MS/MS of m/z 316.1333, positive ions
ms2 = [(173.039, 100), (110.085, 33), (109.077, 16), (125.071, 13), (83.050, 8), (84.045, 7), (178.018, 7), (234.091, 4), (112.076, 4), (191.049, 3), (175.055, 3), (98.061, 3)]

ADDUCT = [M+H]+
FORMULA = C13H21N3O4S
FRAGMENTS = 234.091 C8H16N3O3S+, 178.018 C5H8NO4S+, 173.039 C6H9N2O2S+, 112.076 C6H10NO+, 110.085 C6H10N2+, 109.077 C6H9N2+, 84.045 C4H6NO+, 83.050 C5H7O+
SMILES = n1(C)nc(C)c(S(=O)(=O)N2CCOCC23CCOC3)c1C
INSTRUMENT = Bruker timsTOF Pro 2
COLLISION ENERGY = 40 eV
CCS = 165.8
